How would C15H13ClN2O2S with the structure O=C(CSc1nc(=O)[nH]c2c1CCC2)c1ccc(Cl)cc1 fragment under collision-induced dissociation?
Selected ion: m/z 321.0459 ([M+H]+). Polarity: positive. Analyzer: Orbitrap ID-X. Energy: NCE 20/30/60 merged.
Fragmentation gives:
# m/e;rel. int.
125.0147;216
129.0097;56
135.0548;37
138.9939;1000
149.0705;24
321.0457;537
